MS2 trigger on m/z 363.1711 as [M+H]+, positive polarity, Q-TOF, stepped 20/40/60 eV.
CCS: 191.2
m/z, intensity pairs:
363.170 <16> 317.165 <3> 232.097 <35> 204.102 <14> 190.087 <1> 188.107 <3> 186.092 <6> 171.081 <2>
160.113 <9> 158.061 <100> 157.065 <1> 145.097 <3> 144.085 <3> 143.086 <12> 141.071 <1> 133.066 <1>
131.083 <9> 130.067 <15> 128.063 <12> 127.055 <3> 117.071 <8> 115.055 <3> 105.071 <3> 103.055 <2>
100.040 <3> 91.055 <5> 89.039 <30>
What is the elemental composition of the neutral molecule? C22H22N2O3
Name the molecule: 1-(1-methyl-1H-indole-2-carbonyl)-4-phenylpiperidine-4-carboxylic acid
Compound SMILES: Cn1c(C(=O)N2CCC(C(=O)O)(c3ccccc3)CC2)cc2ccccc21
